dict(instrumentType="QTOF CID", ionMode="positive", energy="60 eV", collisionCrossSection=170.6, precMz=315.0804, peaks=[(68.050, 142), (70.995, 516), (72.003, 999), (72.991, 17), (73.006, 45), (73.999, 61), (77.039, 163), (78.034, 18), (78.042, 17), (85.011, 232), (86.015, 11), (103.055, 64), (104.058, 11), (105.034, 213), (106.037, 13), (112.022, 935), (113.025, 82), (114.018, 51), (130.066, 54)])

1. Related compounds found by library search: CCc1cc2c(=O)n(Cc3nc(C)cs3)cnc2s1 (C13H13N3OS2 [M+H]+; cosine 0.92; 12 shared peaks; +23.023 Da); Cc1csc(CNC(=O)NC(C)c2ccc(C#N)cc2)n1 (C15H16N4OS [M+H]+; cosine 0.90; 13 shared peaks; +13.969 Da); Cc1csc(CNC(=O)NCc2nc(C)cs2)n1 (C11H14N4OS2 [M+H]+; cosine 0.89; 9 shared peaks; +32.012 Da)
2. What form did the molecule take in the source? [M+H]+
3. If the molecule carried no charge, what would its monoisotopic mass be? 314.0725
4. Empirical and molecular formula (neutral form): C16H14N2O3S
5. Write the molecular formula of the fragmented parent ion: C16H15N2O3S+
6. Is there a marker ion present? 77.039 = phenyl
7. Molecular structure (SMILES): c1(-c2ccccc2)oc(C)nc1C(=O)OCc1nc(C)cs1
8. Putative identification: (4-methyl-1,3-thiazol-2-yl)methyl 2-methyl-5-phenyl-1,3-oxazole-4-carboxylate
